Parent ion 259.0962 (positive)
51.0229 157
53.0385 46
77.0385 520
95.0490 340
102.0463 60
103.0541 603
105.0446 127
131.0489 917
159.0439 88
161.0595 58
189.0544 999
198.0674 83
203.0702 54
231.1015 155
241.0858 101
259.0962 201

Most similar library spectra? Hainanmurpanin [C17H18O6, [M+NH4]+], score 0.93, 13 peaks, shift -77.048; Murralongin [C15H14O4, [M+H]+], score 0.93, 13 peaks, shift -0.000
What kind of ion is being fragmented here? [M+H]+
So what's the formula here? C15H14O4
Are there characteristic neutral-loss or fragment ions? 77.0385 = phenyl
To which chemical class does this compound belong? Coumarins and derivatives
How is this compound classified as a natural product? Shikimates and Phenylpropanoids; Coumarins
Annotation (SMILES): C=C(C)C(=O)Cc1c(OC)ccc2ccc(=O)oc12
What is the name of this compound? Murrayone
Source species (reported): Murraya gleniei, Murraya paniculata, among others
Instrument: Orbitrap ID-X, MSn scans merged into one pseudo-MS2
Collision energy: stepped or merged NCE 20/30/40/60
